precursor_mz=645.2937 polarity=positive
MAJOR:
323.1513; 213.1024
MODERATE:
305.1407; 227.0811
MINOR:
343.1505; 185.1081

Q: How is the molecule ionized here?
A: [2M+H]+
Q: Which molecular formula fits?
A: C18H18N4O2
Q: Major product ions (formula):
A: 323.1513 C18H19N4O2+; 305.1407 C18H17N4O+; 227.0811 C13H11N2O2+; 213.1024 C13H13N2O+
Q: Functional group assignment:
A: amide; benzene ring; pyridine; pyrazole
Q: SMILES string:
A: Cc1cc(C)n(Cc2cccc(C(=O)Nc3cnccc3O)c2)n1
Q: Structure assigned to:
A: 3-[(3,5-dimethyl-1H-pyrazol-1-yl)methyl]-N-(4-hydroxypyridin-3-yl)benzamide
Q: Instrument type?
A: Bruker timsTOF Pro 2
Q: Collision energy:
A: 20/40/60 eV combined
Q: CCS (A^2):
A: 243.0
